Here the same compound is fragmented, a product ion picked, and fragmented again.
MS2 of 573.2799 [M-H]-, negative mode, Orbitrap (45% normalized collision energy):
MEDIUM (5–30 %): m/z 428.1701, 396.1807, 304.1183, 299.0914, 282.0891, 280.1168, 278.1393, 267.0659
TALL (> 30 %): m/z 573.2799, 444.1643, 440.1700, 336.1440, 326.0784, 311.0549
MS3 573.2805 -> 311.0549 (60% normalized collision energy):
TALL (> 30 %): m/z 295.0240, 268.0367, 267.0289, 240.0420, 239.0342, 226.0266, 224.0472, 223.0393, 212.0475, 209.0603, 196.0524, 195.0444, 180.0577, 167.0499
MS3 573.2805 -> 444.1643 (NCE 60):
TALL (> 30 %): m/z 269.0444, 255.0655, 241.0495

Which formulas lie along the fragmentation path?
C30H41N2O9- -(C7H15NO)-> C23H26NO8-
{"formula": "C30H42N2O9", "class": "Benzene and substituted derivatives / Benzophenones", "smiles": "CCc1c(O)cc(O)c(C(=O)c2ccc(OCCN3CCOCC3)c(OC)c2)c1CC(=O)N(CCOC)CCOC"}
